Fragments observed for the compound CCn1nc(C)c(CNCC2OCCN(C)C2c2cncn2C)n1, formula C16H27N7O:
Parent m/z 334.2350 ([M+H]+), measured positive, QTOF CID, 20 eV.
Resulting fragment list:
strong [above 30% of base peak]: [182.1296]
medium [5-30%]: [100.0766	124.0881	125.0719	153.1144	334.2355]
weak [below 5%]: [112.0766]
